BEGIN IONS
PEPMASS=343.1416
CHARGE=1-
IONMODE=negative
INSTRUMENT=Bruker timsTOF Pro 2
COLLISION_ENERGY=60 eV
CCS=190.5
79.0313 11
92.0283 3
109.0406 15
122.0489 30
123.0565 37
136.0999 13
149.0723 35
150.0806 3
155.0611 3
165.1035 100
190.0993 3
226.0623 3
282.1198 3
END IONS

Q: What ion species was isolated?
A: [M-H]-
Q: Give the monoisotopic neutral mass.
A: 344.1485
Q: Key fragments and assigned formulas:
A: 165.1035 C9H13N2O-; 149.0723 C8H9N2O-; 123.0565 C6H7N2O-
Q: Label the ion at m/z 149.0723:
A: C8H9N2O-
Q: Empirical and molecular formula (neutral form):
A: C17H20N4O4
Q: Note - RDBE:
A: 10
Q: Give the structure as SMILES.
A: Cc1nc(C(C)(C)C)[nH]c(=O)c1C(=O)NCc1cccc([N+](=O)[O-])c1
